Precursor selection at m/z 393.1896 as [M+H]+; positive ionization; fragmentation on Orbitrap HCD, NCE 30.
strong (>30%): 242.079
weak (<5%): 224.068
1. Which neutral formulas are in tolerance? C20H23F3N4O (-0.2 ppm), C12H27F3N6O3S (+1.5 ppm), C21H28O7 (-3.0 ppm); 47 CHNOPSFCl formulas within 5 ppm
2. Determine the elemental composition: C20H23F3N4O
3. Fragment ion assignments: 242.079 C12H11F3NO+
4. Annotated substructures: amide, aniline nitrogen, benzene ring, piperidine, pyrrolidine, pyrazole, trifluoromethyl
5. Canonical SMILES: O=C(c1ccc(C(F)(F)F)cc1N1CCCC1)N1CCC(c2cn[nH]c2)CC1
